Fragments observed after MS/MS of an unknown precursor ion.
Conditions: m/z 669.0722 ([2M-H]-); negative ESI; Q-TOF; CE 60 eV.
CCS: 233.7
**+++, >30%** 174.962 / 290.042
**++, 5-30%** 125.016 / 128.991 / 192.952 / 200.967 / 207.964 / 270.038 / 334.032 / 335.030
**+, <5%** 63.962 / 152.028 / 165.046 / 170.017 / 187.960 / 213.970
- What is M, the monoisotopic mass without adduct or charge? 335.0394
- What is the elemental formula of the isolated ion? C26H29Cl2F2N2O8S2-
- Assign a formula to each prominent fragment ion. 290.042 C12H14ClFNO2S-; 207.964 C6H4ClFNO2S-; 128.991 C6H3ClF-
- Identify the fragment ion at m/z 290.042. C12H14ClFNO2S-
- Molecular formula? C13H15ClFNO4S
- Unsaturation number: 6
- Functional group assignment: carboxylic acid, sulfonamide, benzene ring, piperidine, aryl fluoride, aryl chloride
- Identify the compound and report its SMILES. Clc1cccc(S(=O)(=O)N2CCC(C(=O)O)CC2C)c1F
